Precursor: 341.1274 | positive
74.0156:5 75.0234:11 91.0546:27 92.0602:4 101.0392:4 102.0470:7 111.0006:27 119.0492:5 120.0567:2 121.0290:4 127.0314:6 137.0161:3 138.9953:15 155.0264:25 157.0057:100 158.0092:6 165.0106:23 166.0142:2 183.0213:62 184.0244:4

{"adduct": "[M+H]+", "neutral_mass": "340.1190", "formula": "C16H21ClN2O4", "diagnostic_ions": "91.0546 = benzyl/tropylium", "smiles": "C(c1cc(Cl)c2c(c1)OCCO2)N1CCCC1(COC)C(N)=O", "name": "1-[(8-chloro-2,3-dihydro-1,4-benzodioxin-6-yl)methyl]-2-(methoxymethyl)pyrrolidine-2-carboxamide", "instrument": "Bruker timsTOF Pro 2", "collision_energy": "60 eV", "ccs": "180.8"}
